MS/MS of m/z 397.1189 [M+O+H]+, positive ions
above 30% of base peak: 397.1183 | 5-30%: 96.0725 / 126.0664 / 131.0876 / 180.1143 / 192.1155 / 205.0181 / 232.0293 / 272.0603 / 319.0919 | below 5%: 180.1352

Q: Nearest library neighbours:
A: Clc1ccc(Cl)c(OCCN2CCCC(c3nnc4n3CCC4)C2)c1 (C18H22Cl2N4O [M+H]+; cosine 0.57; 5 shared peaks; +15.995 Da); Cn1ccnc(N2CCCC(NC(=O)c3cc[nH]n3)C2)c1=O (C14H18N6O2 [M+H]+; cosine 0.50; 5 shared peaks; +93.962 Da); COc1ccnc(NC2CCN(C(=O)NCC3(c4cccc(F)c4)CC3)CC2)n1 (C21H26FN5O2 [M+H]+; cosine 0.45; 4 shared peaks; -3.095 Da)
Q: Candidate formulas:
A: C11H24O14 (+0.3 ppm), C18H22Cl2N4O (-0.9 ppm), C14H26ClN4O2PS (-9.3 ppm); 149 CHNOPSFCl formulas within 10 ppm
Q: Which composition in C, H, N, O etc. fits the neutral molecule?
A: C18H22Cl2N4O
Q: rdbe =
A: 9
Q: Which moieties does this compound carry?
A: tertiary amine; benzene ring; piperidine; aryl chloride
Q: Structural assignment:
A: Clc1ccc(OCCN2CCCC(c3nnc4n3CCC4)C2)c(Cl)c1
Q: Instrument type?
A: Bruker timsTOF Pro 2
Q: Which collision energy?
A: stepped 20/40/60 eV
Q: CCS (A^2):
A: 191.5
